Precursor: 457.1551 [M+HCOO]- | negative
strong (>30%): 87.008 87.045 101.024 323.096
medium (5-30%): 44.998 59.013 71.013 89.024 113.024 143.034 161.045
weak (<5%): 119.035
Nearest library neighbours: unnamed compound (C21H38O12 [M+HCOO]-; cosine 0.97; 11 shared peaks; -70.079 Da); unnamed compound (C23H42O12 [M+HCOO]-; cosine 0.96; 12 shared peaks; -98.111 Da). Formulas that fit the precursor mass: C16H28O12 (-2.9 ppm), C14H27F3O10 (+3.1 ppm), C10H26F2N6O7S (+4.2 ppm); 77 CHNOPSFCl formulas within 5 ppm. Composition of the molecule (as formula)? C16H28O12. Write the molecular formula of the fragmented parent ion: C17H29O14-. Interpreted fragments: 323.096 C12H19O10-, 143.034 C6H7O4-, 113.024 C5H5O3-, 101.024 C4H5O3-, 89.024 C3H5O3-, 87.045 C4H7O2-, 87.008 C3H3O3-, 44.998 CHO2-. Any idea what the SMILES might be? CC(C)C(=O)OCC1OC(OC2OC(CO)C(O)C(O)C2O)C(O)C(O)C1O. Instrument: Orbitrap ID-X. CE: NCE 30%.
